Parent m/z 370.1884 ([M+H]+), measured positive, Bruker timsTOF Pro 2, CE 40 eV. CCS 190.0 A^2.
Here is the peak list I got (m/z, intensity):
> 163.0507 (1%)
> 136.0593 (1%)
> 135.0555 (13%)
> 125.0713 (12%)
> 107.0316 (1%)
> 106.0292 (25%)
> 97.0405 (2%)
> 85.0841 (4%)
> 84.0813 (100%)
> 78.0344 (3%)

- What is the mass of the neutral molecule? 369.1801
- Chemical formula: C19H23N5O3
- Key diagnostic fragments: 84.0813 = tetrahydropyridinium (piperidine type)
- What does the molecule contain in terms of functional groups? amide; pyridine; piperidine
- Tentative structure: O=C(NCC(=O)N1CCCCC1c1nnc(C2CCC2)o1)c1cccnc1
